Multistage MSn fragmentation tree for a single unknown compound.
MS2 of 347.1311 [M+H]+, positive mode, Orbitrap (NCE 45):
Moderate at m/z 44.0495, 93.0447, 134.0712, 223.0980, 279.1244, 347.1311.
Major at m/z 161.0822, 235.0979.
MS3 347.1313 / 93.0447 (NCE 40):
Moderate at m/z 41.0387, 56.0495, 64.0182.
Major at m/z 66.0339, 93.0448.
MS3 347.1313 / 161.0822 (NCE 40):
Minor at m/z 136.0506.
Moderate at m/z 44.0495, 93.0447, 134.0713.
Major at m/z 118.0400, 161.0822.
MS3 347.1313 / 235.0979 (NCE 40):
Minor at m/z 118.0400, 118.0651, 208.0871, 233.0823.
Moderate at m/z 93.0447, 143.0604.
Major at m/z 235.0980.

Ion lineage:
C17H17F2N4O2+, minus C9H8F2O2 gives C8H9N4+
C17H17F2N4O2+, minus C3H6F2O2 gives C14H11N4+
Question: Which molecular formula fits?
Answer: C17H16F2N4O2
Question: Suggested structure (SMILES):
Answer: FC(F)Oc1cccc(C2CN(c3ncnc4[nH]ccc34)CCO2)c1
